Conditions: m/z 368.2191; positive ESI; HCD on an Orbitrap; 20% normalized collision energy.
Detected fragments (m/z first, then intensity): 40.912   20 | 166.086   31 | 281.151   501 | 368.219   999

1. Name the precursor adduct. [M+H]+
2. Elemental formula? C19H25N7O
3. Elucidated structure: Cn1ncc2c(NCc3ccccc3)nc(N3CCN(CCO)CC3)nc21
